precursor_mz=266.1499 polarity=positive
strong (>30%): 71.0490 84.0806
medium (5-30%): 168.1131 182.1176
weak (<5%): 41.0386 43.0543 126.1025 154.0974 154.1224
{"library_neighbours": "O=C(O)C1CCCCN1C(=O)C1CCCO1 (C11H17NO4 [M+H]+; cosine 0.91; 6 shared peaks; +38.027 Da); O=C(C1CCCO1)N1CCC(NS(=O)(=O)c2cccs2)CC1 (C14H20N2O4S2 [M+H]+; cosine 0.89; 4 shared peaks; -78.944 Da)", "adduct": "[M+H]+", "candidate_formulas": "C13H19N3O3 (-0.1 ppm), C11H21F2N3S (+0.7 ppm), C7H20N7O2P (+3.8 ppm), C10H20FN3O4 (-4.4 ppm); 5 CHNOPSFCl formulas within 5 ppm", "formula": "C13H19N3O3", "diagnostic_ions": "84.0806 = tetrahydropyridinium (piperidine type)", "groups": "amide; piperidine", "smiles": "Cc1nc(C2CCCCN2C(=O)C2CCCO2)no1", "instrument": "Orbitrap ID-X", "collision_energy": "30% (normalized)"}
